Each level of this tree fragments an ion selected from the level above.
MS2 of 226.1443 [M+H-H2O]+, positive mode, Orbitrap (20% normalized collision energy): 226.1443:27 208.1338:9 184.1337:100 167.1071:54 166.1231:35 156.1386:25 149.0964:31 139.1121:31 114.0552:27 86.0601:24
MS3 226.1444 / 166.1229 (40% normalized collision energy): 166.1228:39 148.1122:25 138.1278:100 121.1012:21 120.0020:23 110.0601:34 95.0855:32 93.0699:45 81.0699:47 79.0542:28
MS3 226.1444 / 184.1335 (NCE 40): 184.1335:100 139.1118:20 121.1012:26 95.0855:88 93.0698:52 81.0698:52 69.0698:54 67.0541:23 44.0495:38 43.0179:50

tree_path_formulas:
C12H20NO3+, minus C2H4O2 gives C10H16NO+
C12H20NO3+, minus C2H2O gives C10H18NO2+
Proposed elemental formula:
C12H21NO4
Identify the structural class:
Lipids and lipid-like molecules > Fatty Acyls > Fatty acids and conjugates
Please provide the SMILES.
OC(=O)C(C)CCCCC(=O)C(C)NC(C)=O
